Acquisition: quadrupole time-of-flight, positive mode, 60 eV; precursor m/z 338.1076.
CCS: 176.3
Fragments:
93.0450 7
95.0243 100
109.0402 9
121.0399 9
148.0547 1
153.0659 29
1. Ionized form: [M+H]+
2. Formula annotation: C16H17ClFN3O2
3. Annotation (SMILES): COCCn1ccc(C(=O)N2CCCc3cc(Cl)cc(F)c32)n1
4. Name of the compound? 6-chloro-8-fluoro-1-[1-(2-methoxyethyl)-1H-pyrazole-3-carbonyl]-1,2,3,4-tetrahydroquinoline
